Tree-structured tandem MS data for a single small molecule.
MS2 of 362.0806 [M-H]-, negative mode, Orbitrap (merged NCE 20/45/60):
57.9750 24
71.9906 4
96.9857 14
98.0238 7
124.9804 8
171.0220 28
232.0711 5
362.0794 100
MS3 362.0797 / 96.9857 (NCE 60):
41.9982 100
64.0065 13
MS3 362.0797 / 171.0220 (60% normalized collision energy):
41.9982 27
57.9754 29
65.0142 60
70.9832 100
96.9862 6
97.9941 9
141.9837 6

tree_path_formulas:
C16H16N3O5S-, minus C13H15NO5 gives C3HN2S-
{"formula": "C16H17N3O5S", "smiles": "CCOC(=O)c1csc(NC(=O)C2CC(=O)N(Cc3ccco3)C2)n1"}
